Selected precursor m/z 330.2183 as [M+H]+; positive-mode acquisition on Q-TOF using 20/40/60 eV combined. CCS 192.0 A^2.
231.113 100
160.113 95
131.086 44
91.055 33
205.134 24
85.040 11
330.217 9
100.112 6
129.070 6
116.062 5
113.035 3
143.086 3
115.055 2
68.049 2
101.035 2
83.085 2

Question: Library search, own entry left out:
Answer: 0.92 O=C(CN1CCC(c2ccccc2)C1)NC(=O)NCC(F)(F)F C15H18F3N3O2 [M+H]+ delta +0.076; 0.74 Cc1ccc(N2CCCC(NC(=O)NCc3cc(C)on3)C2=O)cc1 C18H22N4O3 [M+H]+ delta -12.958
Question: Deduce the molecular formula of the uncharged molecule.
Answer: C19H27N3O2
Question: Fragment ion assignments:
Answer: 231.113 C13H15N2O2+, 205.134 C12H17N2O+, 160.113 C11H14N+, 131.086 C10H11+, 91.055 C7H7+
Question: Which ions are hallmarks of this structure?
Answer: 91.055 = benzyl/tropylium
Question: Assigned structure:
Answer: O=C(CN1CCC(c2ccccc2)C1)NC(=O)NC1CCCCC1
